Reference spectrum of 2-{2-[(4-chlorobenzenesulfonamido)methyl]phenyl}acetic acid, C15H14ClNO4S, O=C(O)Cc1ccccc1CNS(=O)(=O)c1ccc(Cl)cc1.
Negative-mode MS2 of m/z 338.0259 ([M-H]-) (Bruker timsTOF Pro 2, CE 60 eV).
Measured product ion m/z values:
m=189.974 i=999 C6H5ClNO2S-
m=126.011 i=969
m=79.979 i=753 H2NO2S-
m=126.996 i=240
m=111.002 i=182 C6H4Cl-
m=189.965 i=174
